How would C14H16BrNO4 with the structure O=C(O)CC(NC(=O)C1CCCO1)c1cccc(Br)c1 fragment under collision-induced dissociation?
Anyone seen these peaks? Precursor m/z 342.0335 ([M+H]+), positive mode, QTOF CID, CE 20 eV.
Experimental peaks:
(71.050,0.19)
(88.075,0.02)
(116.071,0.62)
(183.976,0.39)
(184.960,0.56)
(185.978,0.02)
(208.961,0.75)
(225.988,0.05)
(226.972,0.10)
(243.999,0.07)
(282.013,1.00)
(324.024,0.43)
(342.033,0.24)
